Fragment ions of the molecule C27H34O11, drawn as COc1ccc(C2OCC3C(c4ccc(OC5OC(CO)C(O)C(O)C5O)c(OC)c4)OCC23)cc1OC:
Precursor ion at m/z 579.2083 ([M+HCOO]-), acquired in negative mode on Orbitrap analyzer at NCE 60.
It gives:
       mz rel. int. assignment
=============================
  44.9978       100     CHO2-
  71.0136         5   C3H3O2-
 121.0292        51   C7H5O2-
 122.0368         6   C7H6O2-
 356.1240        49 C20H20O6-
 356.1715         4
